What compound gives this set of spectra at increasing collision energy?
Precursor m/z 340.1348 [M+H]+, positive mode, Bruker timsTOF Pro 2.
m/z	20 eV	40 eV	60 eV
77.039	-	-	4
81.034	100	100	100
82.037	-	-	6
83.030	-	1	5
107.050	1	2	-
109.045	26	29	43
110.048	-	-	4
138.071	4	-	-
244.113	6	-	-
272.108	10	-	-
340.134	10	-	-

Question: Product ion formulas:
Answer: 109.045 C7H6F+, 81.034 C5H5O+
Question: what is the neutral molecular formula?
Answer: C20H18FNO3
Question: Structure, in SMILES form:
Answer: O=C(COc1ccccc1)N(Cc1ccc(F)cc1)Cc1ccco1
